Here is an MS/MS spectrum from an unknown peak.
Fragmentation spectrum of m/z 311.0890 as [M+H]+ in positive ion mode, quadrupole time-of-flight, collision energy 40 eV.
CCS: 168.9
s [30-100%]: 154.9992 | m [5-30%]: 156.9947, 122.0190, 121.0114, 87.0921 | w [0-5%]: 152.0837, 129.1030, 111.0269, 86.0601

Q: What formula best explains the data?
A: C14H18N2O2S2
Q: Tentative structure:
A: CC(=O)N1CCN(C(=O)C2SCCc3sccc32)CC1
